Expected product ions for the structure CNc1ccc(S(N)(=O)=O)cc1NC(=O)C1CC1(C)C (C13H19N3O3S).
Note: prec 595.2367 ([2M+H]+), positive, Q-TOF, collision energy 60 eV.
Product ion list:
137.0705 = 999 | 97.0636 = 941 (C6H9O+) | 94.0645 = 799 (C6H8N+) | 121.0749 = 767 (C7H9N2+) | 121.0800 = 644 | 202.0623 = 638 | 187.0877 = 309
Ion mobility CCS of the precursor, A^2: 224.8
